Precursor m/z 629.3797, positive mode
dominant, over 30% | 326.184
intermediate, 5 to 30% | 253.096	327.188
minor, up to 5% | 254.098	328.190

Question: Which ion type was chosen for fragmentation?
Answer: [2M+Na]+
Question: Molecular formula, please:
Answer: C17H25N3O2
Question: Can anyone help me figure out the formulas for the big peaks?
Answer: 326.184 C17H25N3NaO2+, 253.096 C13H14N2NaO2+
Question: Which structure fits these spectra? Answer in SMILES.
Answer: c1ccc(C2C(CNC(=O)N(C)C(C)C)CC(=O)N2C)cc1
Question: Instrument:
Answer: Bruker timsTOF Pro 2
Question: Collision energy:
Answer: stepped 20/40/60 eV
Question: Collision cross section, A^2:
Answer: 260.7
